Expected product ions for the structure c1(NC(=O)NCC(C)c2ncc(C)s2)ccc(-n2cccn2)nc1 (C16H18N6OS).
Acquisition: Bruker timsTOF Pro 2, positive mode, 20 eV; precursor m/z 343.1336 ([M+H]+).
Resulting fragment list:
tall:
157.0802, 187.0623
medium:
183.0595
short:
128.0530, 140.0536, 159.0770, 161.0824
CCS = 185.9
